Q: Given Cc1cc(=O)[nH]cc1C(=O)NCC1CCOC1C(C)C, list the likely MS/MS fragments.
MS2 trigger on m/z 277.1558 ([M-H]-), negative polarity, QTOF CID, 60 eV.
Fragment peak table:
strong (>30%): 108.0462
medium (5-30%): 107.0380 133.0408 163.0514
weak (<5%): 93.0240 106.0293
Collision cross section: 176.4
